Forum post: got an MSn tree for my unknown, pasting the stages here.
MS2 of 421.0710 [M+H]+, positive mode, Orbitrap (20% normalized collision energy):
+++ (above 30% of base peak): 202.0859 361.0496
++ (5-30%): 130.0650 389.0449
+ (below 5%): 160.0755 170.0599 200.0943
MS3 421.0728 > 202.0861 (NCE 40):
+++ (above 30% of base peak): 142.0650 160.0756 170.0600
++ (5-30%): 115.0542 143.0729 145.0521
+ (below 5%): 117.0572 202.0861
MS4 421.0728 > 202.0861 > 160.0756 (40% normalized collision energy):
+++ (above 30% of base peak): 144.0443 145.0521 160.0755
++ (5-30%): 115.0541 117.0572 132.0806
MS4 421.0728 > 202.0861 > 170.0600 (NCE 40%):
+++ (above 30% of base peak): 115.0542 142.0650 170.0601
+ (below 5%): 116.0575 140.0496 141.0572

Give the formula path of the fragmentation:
C20H19Cl2N2O4+ -(C8H7Cl2NO2)-> C12H12NO2+ -(C2H2O)-> C10H10NO+
C20H19Cl2N2O4+ -(C8H7Cl2NO2)-> C12H12NO2+ -(CH4O)-> C11H8NO+
Top-ranked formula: C20H18Cl2N2O4
Candidate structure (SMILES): COC(=O)C(Cc1c[nH]c2ccccc12)NC(=O)COc1ccc(Cl)cc1Cl
